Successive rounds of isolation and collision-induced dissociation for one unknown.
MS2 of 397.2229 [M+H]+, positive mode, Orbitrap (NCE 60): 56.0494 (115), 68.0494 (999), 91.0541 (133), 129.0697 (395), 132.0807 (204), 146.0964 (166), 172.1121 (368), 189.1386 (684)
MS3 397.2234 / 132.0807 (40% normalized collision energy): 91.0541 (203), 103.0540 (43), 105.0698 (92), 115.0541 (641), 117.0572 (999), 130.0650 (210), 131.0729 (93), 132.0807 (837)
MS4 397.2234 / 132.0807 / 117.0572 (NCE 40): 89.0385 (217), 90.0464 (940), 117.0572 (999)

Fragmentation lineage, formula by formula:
C22H29N4O3+, minus C13H19N3O3 gives C9H10N+, minus CH3 gives C8H7N+
{"formula": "C22H28N4O3", "smiles": "CC(C(=O)N1CCN(C(=O)c2ccco2)CC1)N1CC(N)C(c2ccccc2)C1"}
